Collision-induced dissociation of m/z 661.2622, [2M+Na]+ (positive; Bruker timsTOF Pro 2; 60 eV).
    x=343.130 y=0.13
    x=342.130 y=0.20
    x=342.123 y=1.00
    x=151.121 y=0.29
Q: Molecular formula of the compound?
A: C16H21N3O2S
Q: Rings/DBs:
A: 8
Q: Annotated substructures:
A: amide, primary amine, piperidine, thiophene
Q: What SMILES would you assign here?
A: CC1CCCN(C(=O)Cc2coc(-c3cccs3)n2)C1CN
